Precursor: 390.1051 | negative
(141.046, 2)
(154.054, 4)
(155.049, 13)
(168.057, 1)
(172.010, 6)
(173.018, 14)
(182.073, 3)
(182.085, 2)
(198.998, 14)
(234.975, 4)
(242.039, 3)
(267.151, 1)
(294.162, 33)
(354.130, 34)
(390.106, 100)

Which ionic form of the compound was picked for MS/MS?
[M-H]-
Top-ranked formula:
C19H22ClN3O2S
Predicted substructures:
urea; pyridine; pyrrolidine; thiophene; aryl chloride
Putative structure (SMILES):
O=C(Nc1cccnc1-c1ccc(Cl)s1)N1CCC(C2CCOCC2)C1
MS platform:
Bruker timsTOF Pro 2
CE:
stepped 20/40/60 eV
CCS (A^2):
193.0
